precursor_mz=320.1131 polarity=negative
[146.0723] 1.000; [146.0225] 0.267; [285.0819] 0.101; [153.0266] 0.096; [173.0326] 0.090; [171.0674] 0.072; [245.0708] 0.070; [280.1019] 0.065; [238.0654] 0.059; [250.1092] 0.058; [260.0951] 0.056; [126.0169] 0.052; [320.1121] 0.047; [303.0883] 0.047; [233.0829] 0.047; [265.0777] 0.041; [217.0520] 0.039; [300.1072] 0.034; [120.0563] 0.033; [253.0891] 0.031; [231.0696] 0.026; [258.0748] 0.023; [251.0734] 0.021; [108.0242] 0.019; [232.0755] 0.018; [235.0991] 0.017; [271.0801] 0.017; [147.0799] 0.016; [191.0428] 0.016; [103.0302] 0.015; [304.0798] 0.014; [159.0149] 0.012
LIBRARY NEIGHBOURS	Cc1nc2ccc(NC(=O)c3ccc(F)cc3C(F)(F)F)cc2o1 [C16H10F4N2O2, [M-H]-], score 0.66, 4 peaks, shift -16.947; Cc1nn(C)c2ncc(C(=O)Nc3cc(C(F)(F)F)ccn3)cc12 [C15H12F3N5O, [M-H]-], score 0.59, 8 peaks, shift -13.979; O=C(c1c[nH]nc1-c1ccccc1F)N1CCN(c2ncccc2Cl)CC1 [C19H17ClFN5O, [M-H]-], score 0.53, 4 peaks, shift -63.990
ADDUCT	[M-H]-
CANDIDATE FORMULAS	C15H14F3N5 (+0.8 ppm), C14H18F3NO4 (+4.9 ppm), C10H17F2N7OS (+6.4 ppm), C17H15N5O2 (-6.8 ppm), C17H17F2NO3 (+8.5 ppm); 48 CHNOPSFCl formulas within 10 ppm
FORMULA	C15H14F3N5
FRAGMENTS	285.0819 C14H9F2N5-; 146.0723 C8H8N3-; 146.0225 C6H3F3N-
SMILES	Cc1nn(C)c2ncc(CNc3cc(C(F)(F)F)ccn3)cc12
INSTRUMENT	Bruker timsTOF Pro 2
COLLISION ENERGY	40 eV
CCS	175.3
